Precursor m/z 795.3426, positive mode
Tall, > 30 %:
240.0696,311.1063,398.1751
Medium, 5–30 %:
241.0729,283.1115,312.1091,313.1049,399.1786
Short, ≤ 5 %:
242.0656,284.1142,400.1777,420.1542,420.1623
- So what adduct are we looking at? [2M+H]+
- Formula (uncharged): C18H27N3O5S
- Top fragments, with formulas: 311.1063 C14H19N2O4S+, 240.0696 C11H14NO3S+
- Proposed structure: CCN(CC)S(=O)(=O)c1ccc(C(=O)N(C)CC(=O)N2CCOCC2)cc1
- Which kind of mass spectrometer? Bruker timsTOF Pro 2
- CE: stepped 20/40/60 eV
- CCS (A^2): 279.7
